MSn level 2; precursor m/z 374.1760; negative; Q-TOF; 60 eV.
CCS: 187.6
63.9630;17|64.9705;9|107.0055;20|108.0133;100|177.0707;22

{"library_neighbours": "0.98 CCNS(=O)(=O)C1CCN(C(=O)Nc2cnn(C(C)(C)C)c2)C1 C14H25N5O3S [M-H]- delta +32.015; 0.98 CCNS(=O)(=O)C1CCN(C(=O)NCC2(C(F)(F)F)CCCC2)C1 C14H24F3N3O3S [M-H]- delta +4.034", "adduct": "[M-H]-", "neutral_mass": "375.1828", "formula": "C16H29N3O5S", "smiles": "CCNS(=O)(=O)C1CCN(C(=O)NC2CCOC3(CCOCC3)C2)C1"}
